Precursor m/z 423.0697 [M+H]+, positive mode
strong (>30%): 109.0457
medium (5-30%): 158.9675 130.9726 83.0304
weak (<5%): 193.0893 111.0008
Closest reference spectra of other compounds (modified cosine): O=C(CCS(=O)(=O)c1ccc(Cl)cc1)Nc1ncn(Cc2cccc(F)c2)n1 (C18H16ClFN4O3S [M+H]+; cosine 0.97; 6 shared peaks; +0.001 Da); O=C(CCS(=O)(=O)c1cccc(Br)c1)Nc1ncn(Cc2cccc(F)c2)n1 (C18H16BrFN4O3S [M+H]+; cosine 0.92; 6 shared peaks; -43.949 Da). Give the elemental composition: C18H16ClFN4O3S. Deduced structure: O=C(CCS(=O)(=O)c1ccccc1Cl)Nc1ncn(Cc2cccc(F)c2)n1. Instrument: Bruker timsTOF Pro 2. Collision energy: 60 eV. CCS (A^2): 198.5.
